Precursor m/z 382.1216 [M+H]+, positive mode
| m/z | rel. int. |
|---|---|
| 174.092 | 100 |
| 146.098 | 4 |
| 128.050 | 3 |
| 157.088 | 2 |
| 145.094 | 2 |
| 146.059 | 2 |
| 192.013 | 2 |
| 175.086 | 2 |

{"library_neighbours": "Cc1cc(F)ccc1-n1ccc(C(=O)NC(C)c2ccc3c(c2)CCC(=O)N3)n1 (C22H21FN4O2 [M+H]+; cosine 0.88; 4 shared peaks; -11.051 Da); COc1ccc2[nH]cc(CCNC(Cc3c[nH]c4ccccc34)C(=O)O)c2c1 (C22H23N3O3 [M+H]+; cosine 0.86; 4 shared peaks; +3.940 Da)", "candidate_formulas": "C19H21ClFNO4 (0.0 ppm), C20H19N3O3S (-1.0 ppm), C18H24NO4PS (-5.4 ppm), C22H17F2NO3 (-8.7 ppm), C17H23N3O3S2 (-9.9 ppm); 129 CHNOPSFCl formulas within 10 ppm", "formula": "C20H19N3O3S", "fragments": "174.092 C11H12NO+; 146.098 C10H12N+", "rdbe": "13", "smiles": "Cc1oc(-c2cccs2)nc1C(=O)NC(C)c1ccc2c(c1)CCC(=O)N2", "name": "5-methyl-N-[1-(2-oxo-1,2,3,4-tetrahydroquinolin-6-yl)ethyl]-2-(thiophen-2-yl)-1,3-oxazole-4-carboxamide", "instrument": "Bruker timsTOF Pro 2", "collision_energy": "40 eV", "ccs": "290.2"}
